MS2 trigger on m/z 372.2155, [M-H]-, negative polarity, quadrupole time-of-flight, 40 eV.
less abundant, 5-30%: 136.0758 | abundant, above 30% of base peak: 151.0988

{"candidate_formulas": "C18H27N7O2 (+0.4 ppm), C15H31ClF3N5 (+2.1 ppm), C17H32ClN5O2 (-4.5 ppm), C18H29F6N (+6.3 ppm); 39 CHNOPSFCl formulas within 10 ppm", "formula": "C18H27N7O2", "smiles": "Cc1cc(NC(=O)NC2CCOC2c2cnn(C(C)C)c2)c(N(C)C)nn1"}
